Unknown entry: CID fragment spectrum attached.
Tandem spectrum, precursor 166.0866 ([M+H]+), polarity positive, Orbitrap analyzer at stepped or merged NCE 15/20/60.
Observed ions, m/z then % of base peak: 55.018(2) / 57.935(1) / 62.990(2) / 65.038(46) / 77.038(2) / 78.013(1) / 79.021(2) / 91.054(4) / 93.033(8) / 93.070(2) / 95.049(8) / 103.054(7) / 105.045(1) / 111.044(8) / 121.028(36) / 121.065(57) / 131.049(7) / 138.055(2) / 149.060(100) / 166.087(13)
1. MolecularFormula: C9H11NO2
2. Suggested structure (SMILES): CCOc1ccccc1C(N)=O
3. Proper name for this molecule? 2-ETHOXYBENZAMIDE
